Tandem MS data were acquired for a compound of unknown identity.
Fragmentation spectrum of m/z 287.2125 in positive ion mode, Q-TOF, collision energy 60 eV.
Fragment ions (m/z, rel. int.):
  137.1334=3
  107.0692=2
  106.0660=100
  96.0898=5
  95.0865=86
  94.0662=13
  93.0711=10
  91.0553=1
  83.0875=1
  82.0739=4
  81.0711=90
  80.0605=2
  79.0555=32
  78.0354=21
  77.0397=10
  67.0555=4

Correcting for [M+H]+, the parent compound comes out at 287.2125 - 1.0073 = 286.2052 Da.
How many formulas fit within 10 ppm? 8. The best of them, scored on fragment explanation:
C15H27FN2O2 -1.5 ppm, 97%
C18H26N2O +2.5 ppm, 97%
C16H31O2P -3.3 ppm, 59%
C11H23FN8 +7.9 ppm, 97%
C15H30N2OS -9.3 ppm, 63%
Equal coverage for C18H26N2O and C11H23FN8 in the MS/MS; the formula we report is C18H26N2O (+2.5 ppm, RDBE 7).
Sub-formulas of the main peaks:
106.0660 C7H8N+, loss of C11H19NO
95.0865 C7H11+, loss of C11H16N2O
94.0662 C6H8N+, loss of C12H19NO
93.0711 C7H9+, loss of C11H18N2O
81.0711 C6H9+, loss of C12H18N2O
79.0555 C6H7+, loss of C12H20N2O
78.0354 C5H4N+, loss of C13H23NO
Interpreted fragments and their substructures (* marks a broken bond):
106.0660 *CCc1ccccn1
95.0865 *CC1CCCCC1*
94.0662 *Cc1ccccn1
93.0711 *CC1CCCCC1*
This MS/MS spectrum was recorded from O=C(NCCc1ccccn1)C1CCCC2CCCCC21, which has the formula C18H26N2O.
